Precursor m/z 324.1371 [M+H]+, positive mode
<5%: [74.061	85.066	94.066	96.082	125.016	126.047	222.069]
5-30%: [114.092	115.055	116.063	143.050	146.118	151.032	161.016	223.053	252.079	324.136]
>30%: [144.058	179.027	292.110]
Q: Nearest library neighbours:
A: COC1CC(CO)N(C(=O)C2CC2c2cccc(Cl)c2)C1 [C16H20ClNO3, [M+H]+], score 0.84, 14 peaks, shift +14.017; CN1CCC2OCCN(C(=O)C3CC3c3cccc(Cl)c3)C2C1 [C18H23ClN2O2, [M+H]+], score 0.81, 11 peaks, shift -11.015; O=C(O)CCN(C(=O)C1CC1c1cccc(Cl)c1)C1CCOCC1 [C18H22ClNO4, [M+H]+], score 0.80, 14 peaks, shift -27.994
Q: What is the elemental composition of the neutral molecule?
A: C17H22ClNO3
Q: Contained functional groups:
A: amide; methoxy; benzene ring; morpholine; aryl chloride
Q: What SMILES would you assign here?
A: COCC1(C)CN(C(=O)C2CC2c2cccc(Cl)c2)CCO1
Q: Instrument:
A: Bruker timsTOF Pro 2
Q: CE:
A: stepped 20/40/60 eV
Q: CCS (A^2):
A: 174.5
